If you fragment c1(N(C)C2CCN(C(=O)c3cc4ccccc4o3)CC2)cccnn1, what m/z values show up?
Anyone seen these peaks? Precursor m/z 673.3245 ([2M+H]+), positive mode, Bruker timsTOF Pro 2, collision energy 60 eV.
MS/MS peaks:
      m/z       int
===================
  145.029       999
  228.102       985
  337.164       461
  110.072       232
  219.124       113
  174.055       111
  110.061        46
  122.071        44
  226.087        34
   67.055        21
Ion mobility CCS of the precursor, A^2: 246.3
